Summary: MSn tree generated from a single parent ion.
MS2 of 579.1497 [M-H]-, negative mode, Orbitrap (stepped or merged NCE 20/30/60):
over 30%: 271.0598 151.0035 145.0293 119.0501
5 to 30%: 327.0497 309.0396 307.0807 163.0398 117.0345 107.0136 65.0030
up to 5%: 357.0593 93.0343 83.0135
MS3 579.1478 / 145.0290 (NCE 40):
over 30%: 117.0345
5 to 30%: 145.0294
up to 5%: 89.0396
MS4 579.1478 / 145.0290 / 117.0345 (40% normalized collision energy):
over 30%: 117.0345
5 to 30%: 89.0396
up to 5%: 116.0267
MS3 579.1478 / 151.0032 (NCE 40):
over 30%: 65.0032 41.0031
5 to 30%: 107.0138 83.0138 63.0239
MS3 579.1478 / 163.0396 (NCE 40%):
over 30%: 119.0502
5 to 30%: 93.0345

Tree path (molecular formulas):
C30H27O12-, minus C21H22O10 gives C9H5O2-, minus CO gives C8H5O-
C30H27O12-, minus C23H24O8 gives C7H3O4-
C30H27O12-, minus C21H20O9 gives C9H7O3-
Give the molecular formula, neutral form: C30H28O12
Biosynthetic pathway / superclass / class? Shikimates and Phenylpropanoids > Flavonoids
Any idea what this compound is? 7-[3-O-(4-Hydroxycinnamoyl)-beta-D-glucopyranosyloxy]-4',5-dihydroxyflavanone
2D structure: O=C(C=Cc1ccc(O)cc1)OC1C(O)C(CO)OC(Oc2cc(O)c3c(c2)OC(c2ccc(O)cc2)CC3=O)C1O
Name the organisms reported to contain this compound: Mabea fistulifera, Mabea caudata
